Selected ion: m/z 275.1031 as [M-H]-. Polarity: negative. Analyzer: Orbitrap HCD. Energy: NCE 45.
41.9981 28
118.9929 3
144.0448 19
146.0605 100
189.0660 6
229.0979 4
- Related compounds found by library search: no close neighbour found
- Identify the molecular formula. C14H16N2O4
- Single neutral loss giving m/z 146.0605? C5H7NO3
- Enter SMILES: O=C(O)CCCNC(=O)c1ccc2c(c1)CCC(=O)N2
